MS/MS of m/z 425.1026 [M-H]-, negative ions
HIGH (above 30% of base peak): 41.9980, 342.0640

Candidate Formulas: C11H23Cl2F3N8S (+0.8 ppm), C21H19ClN4O4 (+0.9 ppm), C15H26ClF3O6S (+1.9 ppm); 131 CHNOPSFCl formulas within 5 ppm
Formula: C21H19ClN4O4
Precursor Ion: C21H18ClN4O4-
Fragments: 342.0640 C17H13ClN3O3-, 41.9980 CNO-
Smiles: Clc1cc(Oc2ccnc3cc(OC)c(C(N)=O)cc23)ccc1NC(=O)NC1CC1
Name: Lenvatinib
Instrument: Orbitrap ID-X
Collision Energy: NCE 15/20/60 merged
